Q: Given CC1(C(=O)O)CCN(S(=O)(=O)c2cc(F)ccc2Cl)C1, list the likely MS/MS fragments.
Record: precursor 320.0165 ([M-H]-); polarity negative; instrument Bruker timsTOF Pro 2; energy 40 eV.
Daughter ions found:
77.9653 9 NO2S-
108.0265 3
128.9914 77 C6H3ClF-
136.0208 4
144.0023 28
158.9930 4 C6H4FO2S-
166.9857 7 C7H2FNOS-
192.9533 100 C6H3ClFO2S-
207.9641 60 C6H4ClFNO2S-
212.0657 5
276.0257 28 C11H12ClFNO2S-
